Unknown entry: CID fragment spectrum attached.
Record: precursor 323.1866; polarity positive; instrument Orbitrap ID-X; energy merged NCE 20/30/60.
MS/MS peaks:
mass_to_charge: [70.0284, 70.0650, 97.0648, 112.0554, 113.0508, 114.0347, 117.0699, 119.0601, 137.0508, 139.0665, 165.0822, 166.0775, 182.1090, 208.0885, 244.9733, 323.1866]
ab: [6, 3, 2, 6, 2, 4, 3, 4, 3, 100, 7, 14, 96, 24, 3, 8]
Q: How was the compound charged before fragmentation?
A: [M+H]+
Q: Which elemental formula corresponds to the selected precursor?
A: C16H24FN4O2+
Q: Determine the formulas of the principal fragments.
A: 208.0885 C10H11FN3O+, 182.1090 C9H13FN3+, 139.0665 C7H8FN2+
Q: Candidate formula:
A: C16H23FN4O2
Q: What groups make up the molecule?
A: aniline nitrogen; urea; pyridine; piperazine; aryl fluoride
Q: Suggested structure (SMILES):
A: CC1(CNC(=O)N2CCN(c3ncccc3F)CC2)CCOC1
